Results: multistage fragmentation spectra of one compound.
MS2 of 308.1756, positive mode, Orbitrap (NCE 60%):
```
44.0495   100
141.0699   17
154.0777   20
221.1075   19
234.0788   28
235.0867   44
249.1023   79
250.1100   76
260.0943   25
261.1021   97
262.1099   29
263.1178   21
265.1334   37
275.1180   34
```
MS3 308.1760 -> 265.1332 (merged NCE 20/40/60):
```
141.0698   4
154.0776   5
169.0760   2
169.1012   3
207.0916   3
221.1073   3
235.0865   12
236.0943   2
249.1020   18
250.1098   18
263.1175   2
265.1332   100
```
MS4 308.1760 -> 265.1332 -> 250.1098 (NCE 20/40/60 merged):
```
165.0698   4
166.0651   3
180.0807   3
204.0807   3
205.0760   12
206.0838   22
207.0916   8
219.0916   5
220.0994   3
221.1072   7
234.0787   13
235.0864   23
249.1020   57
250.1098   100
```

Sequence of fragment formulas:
C19H22N3O+ -(C2H5N)-> C17H17N2O+ -(CH3)-> C16H14N2O+
In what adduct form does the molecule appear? [M+H]+
Formula: C19H21N3O
Please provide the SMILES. CN1CCC(=C2c3ccccc3CCn3c(C=O)cnc32)CC1
Assigned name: Alcaftadine
